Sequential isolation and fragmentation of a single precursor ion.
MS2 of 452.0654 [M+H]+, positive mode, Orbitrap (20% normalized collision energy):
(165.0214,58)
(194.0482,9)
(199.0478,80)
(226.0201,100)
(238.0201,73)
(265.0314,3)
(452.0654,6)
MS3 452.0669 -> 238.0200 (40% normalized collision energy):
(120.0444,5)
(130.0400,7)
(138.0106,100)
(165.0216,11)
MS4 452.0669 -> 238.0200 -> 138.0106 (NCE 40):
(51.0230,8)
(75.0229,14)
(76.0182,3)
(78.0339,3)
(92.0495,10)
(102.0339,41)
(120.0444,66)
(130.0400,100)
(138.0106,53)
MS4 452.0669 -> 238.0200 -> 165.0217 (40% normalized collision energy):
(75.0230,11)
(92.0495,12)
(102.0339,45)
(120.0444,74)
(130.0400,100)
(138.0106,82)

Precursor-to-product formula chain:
C18H14ClF3N7S+ -(C8H5F3N4)-> C10H9ClN3S+
Which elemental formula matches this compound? C18H13ClF3N7S
Candidate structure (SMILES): Cn1c(SCc2nnnn2-c2ccc(C(F)(F)F)cc2)nnc1-c1ccccc1Cl
